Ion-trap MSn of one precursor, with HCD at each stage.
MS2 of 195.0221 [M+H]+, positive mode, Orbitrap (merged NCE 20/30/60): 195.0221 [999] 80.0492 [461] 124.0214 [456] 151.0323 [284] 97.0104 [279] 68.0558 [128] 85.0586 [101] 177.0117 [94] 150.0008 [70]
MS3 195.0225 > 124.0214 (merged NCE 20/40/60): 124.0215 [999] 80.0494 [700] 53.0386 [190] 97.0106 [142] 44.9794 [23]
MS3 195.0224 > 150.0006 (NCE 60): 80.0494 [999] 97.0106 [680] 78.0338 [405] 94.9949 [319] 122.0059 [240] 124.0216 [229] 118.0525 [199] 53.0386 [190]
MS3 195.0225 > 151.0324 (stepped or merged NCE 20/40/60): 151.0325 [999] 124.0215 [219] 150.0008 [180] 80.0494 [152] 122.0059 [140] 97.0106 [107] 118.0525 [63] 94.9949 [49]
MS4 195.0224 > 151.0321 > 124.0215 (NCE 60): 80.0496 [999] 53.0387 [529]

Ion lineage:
C8H7N2O2S+ -(CH3NO)-> C7H4NOS+
C8H7N2O2S+ -(CO2)-> C7H7N2S+ -(CHN)-> C6H6NS+
What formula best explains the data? C8H6N2O2S
Structure, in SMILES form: O=C(O)c1ccc(-c2cn[nH]c2)s1
